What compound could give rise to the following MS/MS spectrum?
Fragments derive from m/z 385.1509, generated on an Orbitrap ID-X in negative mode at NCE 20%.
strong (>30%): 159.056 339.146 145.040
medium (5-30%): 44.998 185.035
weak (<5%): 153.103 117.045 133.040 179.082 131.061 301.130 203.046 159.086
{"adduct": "[M+HCOO]-", "formula": "C18H20N4O3", "rdbe": "11", "groups": "amide, benzene ring, pyrrolidine", "smiles": "O=C(NC1CC1)C1CCCN1C(=O)Cn1c(=O)cnc2ccccc21"}
